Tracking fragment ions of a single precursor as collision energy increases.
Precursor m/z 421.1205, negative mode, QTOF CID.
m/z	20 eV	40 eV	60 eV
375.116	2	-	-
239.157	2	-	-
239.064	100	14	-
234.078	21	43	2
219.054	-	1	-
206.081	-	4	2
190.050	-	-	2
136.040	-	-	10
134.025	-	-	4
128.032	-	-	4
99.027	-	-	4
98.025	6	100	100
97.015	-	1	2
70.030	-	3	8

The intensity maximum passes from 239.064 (C11H9F2N2O2-) at low energy to 98.025 (C4H4NO2-) at high energy.
1. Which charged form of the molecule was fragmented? [M+HCOO]-
2. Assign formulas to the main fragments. 239.064 C11H9F2N2O2-, 234.078 C12H12NO4-, 136.040 C7H6NO2-, 98.025 C4H4NO2-
3. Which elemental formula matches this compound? C19H18F2N2O4
4. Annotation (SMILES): COc1cc(CNC(=O)C2CC(=O)N(c3cc(F)cc(F)c3)C2)ccc1O
